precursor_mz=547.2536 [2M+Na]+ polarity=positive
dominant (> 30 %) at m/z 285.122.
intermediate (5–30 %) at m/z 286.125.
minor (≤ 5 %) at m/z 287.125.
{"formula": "C14H18N2O3", "fragments": "285.122 C14H18N2NaO3+", "instrument": "Bruker timsTOF Pro 2", "collision_energy": "20/40/60 eV combined", "ccs": "223.0"}
